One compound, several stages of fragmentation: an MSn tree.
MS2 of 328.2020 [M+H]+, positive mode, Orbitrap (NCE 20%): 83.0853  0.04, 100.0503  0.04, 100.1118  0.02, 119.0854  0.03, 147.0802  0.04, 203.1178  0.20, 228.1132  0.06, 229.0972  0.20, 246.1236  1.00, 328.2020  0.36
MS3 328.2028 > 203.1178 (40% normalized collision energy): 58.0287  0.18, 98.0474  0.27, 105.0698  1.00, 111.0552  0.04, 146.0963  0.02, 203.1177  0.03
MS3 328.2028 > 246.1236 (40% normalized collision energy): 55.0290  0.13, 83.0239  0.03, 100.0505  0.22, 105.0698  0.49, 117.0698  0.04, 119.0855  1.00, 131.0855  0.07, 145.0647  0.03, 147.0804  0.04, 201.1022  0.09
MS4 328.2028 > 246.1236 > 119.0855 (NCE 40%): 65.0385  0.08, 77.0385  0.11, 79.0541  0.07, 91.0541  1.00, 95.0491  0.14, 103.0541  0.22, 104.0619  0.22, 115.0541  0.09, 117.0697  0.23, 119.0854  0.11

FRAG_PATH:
C19H26N3O2+ -(C7H11NO)-> C12H15N2O+
C19H26N3O2+ -(C6H10)-> C13H16N3O2+ -(C4H5N3O2)-> C9H11+
{"formula": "C19H25N3O2", "smiles": "c1(C)cccc(CCc2nc(CC(=O)NC3CCCCC3)no2)c1"}
